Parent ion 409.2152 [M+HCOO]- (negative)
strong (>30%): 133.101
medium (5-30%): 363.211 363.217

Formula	C23H28N2O2
Fragments	363.211 C23H27N2O2-, 133.101 C10H13-
Groups	amide, benzene ring, piperidine
Smiles	N(C(=O)C(CCC)c1ccccc1)C1CCN(C(=O)c2ccccc2)CC1
Name	N-(1-benzoylpiperidin-4-yl)-2-phenylpentanamide
Instrument	Bruker timsTOF Pro 2
Collision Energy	40 eV
Ccs	207.8
